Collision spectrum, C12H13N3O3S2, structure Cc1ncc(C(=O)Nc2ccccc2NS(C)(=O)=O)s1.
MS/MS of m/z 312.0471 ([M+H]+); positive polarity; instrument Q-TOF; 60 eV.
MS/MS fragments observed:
peak_mz	Intensity
79.043	119
98.007	177
99.015	483
100.022	999
104.051	73
105.046	140
106.054	525
119.061	88
131.061	743
134.048	445
147.056	119
148.022	103
158.073	110
159.056	130
175.033	248
216.060	108
Collision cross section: 170.0
